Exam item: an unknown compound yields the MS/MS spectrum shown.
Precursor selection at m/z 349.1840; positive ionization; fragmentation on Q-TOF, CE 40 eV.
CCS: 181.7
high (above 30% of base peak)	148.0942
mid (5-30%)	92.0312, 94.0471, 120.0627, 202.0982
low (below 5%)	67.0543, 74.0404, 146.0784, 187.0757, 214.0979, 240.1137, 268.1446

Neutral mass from [M+H]+: 349.1840 - 1.0073 = 348.1767 Da.
Note: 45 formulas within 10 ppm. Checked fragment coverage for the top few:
C18H22F2N4O +1.6 ppm, 100%
C8H20F4N10O +2.7 ppm, 100%
C13H22F6N4 +5.3 ppm, 99%
C11H19F3N10 +6.0 ppm, 99%
Explained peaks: C18H22F2N4O ties C8H20F4N10O. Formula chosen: C18H22F2N4O (+1.6 ppm, RDBE 9).
Observed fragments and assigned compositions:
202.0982 C11H12N3O+, loss of C7H11F2N
148.0942 C7H12F2N+, loss of C11H11N3O
120.0627 C5H8F2N+, loss of C13H15N3O
94.0471 C3H6F2N+, loss of C15H17N3O
92.0312 C3H4F2N+, loss of C15H19N3O
Substructures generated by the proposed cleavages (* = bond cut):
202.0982 *Nc1nccc(-c2ccc(OC)cc2)n1
148.0942 *C1CCN(CC(F)F)CC1
All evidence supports C18H22F2N4O with the connectivity COc1ccc(-c2ccnc(NC3CCN(CC(F)F)CC3)n2)cc1.
